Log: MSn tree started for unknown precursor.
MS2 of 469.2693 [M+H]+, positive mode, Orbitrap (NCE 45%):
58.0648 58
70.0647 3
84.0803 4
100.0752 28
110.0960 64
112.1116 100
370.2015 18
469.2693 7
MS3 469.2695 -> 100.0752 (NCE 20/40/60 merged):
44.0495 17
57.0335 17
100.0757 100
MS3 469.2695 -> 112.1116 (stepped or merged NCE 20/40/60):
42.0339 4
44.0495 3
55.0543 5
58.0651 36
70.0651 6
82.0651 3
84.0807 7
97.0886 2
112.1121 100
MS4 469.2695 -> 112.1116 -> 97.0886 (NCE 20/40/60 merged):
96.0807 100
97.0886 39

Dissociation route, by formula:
C27H37N2O5+ -(C22H27NO4)-> C5H10NO+
C27H37N2O5+ -(C20H23NO5)-> C7H14N+ -(CH3)-> C6H11N+
Q: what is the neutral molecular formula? C27H36N2O5
Molecule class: Organoheterocyclic compounds / Benzoxazepines
Translate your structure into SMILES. CCC(=O)N1CCOc2c(cc(-c3ccc(OC)c(OC)c3)cc2OCC2CCCN(C)C2)C1
Name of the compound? I-CBP112
